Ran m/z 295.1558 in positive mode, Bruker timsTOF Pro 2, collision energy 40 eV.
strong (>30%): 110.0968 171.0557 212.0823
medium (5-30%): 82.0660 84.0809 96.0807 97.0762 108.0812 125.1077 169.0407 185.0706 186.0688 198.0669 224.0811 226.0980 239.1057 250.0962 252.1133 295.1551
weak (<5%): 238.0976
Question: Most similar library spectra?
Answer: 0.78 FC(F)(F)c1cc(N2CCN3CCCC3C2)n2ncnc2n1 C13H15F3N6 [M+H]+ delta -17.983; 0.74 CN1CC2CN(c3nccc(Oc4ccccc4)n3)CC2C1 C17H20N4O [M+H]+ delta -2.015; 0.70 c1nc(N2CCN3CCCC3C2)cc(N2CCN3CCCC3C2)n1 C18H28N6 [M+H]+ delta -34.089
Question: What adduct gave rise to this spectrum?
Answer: [M+H]+
Question: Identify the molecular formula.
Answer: C17H18N4O
Question: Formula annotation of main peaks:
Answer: 212.0823 C12H10N3O+; 171.0557 C10H7N2O+; 110.0968 C7H12N+
Question: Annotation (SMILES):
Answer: c1ccc2c(c1)oc1c(N3CCN4CCCC4C3)ncnc12
